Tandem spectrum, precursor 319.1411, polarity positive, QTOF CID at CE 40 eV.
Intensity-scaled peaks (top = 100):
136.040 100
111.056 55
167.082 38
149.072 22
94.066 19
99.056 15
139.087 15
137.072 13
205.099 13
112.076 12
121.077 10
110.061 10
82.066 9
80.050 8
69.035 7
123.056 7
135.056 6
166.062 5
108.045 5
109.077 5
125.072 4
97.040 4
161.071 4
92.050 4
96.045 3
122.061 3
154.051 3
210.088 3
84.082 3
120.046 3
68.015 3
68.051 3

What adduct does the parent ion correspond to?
[M+H]+
Empirical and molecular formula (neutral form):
C15H18N4O4
Give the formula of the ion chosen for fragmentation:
C15H19N4O4+
Molecular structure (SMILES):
Cn1cc(OC2COCC2NC(=O)c2cc(C3CC3)on2)cn1
